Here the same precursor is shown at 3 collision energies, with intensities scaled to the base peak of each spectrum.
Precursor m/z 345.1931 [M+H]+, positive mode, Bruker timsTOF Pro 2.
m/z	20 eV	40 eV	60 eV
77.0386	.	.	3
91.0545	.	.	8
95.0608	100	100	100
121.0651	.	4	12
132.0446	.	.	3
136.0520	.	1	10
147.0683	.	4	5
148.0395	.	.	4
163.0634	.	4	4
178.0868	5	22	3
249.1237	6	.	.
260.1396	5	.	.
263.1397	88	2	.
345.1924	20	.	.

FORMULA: C18H24N4O3
SMILES: COc1cc(OC)cc(N2CCC(N(C)Cc3cnn(C)c3)C2=O)c1
